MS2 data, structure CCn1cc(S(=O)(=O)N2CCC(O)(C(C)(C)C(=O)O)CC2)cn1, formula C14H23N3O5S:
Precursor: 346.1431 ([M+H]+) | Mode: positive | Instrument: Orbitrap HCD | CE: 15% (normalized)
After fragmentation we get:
159.023[2] | 188.049[5] C6H10N3O2S+ | 268.094[2] | 282.127[100] C13H20N3O2S+ | 328.132[12] C14H22N3O4S+ | 346.142[5] C14H24N3O5S+
